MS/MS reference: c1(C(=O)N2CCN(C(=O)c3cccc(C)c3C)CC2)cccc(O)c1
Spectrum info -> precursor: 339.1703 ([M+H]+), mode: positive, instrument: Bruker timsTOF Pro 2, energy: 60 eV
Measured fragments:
65.039, 2.8; 77.039, 24.3; 79.054, 30.2;
93.034, 20.8; 103.055, 20.9; 105.070, 100.0;
121.029, 10.2; 133.065, 17.9
CCS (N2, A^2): 188.0
